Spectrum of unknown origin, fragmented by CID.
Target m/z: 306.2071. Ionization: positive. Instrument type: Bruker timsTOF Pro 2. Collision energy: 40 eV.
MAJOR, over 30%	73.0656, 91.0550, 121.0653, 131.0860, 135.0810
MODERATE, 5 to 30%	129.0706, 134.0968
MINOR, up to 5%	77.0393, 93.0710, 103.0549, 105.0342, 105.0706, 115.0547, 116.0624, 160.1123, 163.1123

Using [M+H]+, the arithmetic 306.2071 - 1.0073 gives 305.1998 Da for M.
Exam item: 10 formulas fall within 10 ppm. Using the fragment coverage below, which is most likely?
C18H27NO3 +2.4 ppm, 100%
C16H24FN5 -5.7 ppm, 44%
C12H28N5O2P +5.8 ppm, 32%
Peak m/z 73.0656 is consistent with C4H9O+, a subformula of C18H27NO3 but not of C16H24FN5.
Best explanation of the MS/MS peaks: C18H27NO3 (+2.4 ppm, RDBE 6).
How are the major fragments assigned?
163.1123 C11H15O+, loss of C7H13NO2
134.0968 C9H12N+, loss of C9H16O3
131.0860 C10H11+, loss of C8H17NO3
129.0706 C10H9+, loss of C8H19NO3
116.0624 C9H8+, loss of C9H20NO3
91.0550 C7H7+, loss of C11H21NO3; benzyl/tropylium
73.0656 C4H9O+, loss of C14H19NO2
Substructures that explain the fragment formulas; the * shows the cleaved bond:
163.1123 *C(=O)C(C)(C)C(*)c1ccccc1
134.0968 *C(C)NC(*)c1ccccc1
131.0860 *C(c1ccccc1)C(*)(C)C
129.0706 *C(c1ccccc1)C(*)(C)C
Spectrum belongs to methyl 2,2-dimethyl-3-{[1-(oxolan-3-yl)ethyl]amino}-3-phenylpropanoate (C18H27NO3); structure given as COC(=O)C(C)(C)C(NC(C)C1CCOC1)c1ccccc1.
